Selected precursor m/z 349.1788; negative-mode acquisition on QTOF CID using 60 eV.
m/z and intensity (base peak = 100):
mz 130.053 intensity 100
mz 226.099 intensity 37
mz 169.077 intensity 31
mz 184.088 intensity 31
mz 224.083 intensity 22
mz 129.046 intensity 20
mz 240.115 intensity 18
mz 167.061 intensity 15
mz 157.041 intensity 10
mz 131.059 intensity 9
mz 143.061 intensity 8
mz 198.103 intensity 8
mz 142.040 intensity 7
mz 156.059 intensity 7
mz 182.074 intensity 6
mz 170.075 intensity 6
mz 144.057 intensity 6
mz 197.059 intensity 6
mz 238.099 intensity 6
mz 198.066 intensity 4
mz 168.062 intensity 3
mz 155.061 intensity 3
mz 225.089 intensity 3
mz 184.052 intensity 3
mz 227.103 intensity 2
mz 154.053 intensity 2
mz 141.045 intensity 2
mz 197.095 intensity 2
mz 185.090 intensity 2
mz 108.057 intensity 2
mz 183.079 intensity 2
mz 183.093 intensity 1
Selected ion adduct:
[M-H]-
Neutral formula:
C19H22N6O
Give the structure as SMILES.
C(=O)(Cc1ccc2[nH]ncc2c1)N1CCCC1Cn1cc(C2CC2)nn1
Name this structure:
1-[(2S)-2-[(4-cyclopropyl-1H-1,2,3-triazol-1-yl)methyl]pyrrolidin-1-yl]-2-(1H-indazol-5-yl)ethan-1-one
